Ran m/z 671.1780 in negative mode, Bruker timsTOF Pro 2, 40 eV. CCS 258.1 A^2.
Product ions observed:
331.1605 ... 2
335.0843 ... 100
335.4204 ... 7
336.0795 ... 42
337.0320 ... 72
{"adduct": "[2M-H]-", "neutral_mass": "336.0922", "formula": "C16H14F2N2O4", "rdbe": "10"}
